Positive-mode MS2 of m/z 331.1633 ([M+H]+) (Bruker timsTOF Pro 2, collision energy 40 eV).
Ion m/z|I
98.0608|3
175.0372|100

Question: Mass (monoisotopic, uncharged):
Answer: 330.1555
Question: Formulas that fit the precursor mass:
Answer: C16H21F3N2O2 (+1.5 ppm), C19H23FN2S (-1.7 ppm), C13H28ClFN2O2S (+4.9 ppm), C19H20F2N2O (+5.0 ppm), C13H25F3N2O2S (-8.7 ppm); 45 CHNOPSFCl formulas within 10 ppm
Question: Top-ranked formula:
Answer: C16H21F3N2O2
Question: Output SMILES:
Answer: c1c(OC(C)C)ccc(CNC(=O)C2CCNC2)c1C(F)(F)F
